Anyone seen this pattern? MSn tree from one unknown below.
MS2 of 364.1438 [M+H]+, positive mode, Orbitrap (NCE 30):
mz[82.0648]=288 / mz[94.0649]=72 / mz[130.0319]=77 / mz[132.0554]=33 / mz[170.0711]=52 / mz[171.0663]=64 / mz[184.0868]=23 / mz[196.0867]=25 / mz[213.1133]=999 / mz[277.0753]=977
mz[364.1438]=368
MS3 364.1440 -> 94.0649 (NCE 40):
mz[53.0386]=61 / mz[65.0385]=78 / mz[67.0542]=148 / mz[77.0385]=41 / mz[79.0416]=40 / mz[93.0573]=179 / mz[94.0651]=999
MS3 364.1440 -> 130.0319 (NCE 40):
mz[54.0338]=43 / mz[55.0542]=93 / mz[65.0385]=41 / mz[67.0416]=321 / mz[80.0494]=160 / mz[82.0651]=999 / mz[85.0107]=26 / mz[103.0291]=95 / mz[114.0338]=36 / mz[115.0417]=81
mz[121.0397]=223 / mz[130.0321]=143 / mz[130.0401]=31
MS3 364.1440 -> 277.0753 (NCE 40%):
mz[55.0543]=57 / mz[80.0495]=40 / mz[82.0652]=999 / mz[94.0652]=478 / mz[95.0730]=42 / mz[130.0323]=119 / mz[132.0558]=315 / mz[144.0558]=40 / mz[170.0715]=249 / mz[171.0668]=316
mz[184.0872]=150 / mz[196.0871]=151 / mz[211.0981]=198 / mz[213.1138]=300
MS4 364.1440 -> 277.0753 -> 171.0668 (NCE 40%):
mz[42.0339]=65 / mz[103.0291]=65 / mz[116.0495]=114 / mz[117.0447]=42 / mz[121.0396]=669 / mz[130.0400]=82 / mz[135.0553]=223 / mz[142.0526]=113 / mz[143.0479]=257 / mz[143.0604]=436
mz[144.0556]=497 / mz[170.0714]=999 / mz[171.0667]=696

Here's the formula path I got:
C16H22N5O3S+ -(C10H14N4O3S)-> C6H8N+
C16H22N5O3S+ -(C11H14N4O2)-> C5H8NOS+
C16H22N5O3S+ -(C4H9NO)-> C12H13N4O2S+
FORMULA	C16H21N5O3S
SMILES	N#Cc1ccc(N2CC3CCN(S(=O)(=O)N4CCOCC4)C3C2)nc1
